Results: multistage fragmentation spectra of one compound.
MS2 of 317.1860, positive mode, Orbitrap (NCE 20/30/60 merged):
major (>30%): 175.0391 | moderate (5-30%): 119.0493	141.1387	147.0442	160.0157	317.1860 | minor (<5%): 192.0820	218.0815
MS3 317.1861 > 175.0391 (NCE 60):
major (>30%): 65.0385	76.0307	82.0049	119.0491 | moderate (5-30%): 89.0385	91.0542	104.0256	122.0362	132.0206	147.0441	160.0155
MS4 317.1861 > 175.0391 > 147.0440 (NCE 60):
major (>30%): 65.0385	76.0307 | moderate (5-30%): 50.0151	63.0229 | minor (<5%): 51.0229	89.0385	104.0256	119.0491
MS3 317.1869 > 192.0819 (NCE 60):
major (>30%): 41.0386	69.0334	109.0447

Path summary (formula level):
C18H25N2O3+ -(C8H18N2)-> C10H7O3+ -(CO)-> C9H7O2+
C18H25N2O3+ -(C4H15NO3)-> C14H10N+
Question: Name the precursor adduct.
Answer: [M+H]+
Question: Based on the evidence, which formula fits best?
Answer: C18H24N2O3
Question: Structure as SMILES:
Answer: COc1ccc2occ(C(=O)N3CCN(C)CC3C(C)C)c2c1
